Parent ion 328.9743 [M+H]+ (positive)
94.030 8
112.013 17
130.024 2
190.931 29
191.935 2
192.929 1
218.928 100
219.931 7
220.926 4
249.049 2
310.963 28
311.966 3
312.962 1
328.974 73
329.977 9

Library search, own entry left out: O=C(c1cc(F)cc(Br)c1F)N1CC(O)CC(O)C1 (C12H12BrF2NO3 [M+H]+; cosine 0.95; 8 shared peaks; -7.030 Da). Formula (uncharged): C12H7BrF2N2O2. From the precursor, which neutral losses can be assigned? H2O (water) to 310.963. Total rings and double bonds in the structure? 9. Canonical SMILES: O=C(Nc1ncccc1O)c1cc(F)c(F)cc1Br. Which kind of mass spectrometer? Bruker timsTOF Pro 2. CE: stepped 20/40/60 eV. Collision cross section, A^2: 156.6.
